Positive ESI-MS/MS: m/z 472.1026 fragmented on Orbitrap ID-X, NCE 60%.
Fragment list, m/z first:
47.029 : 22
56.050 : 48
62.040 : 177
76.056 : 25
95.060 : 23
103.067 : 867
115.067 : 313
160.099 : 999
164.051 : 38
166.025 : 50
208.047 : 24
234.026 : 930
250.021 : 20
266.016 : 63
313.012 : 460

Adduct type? [M+H]+
Best-fit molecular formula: C17H19F2N7O3S2
Title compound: NVP-QAV-572
Structure, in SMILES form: Cc1nc(NC(=O)NCCc2nnn(CCF)n2)sc1-c1ccc(S(C)(=O)=O)c(F)c1
